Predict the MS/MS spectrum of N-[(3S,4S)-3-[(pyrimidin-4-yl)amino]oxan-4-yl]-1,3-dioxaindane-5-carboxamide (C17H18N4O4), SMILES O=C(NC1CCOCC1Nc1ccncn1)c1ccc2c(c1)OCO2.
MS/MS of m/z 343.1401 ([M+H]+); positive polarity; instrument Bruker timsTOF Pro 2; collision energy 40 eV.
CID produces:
S (over 30%)	149.024
M (5 to 30%)	83.050, 96.056, 108.056, 121.029, 150.067, 178.098
W (up to 5%)	122.072, 148.087, 160.088
CCS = 186.9
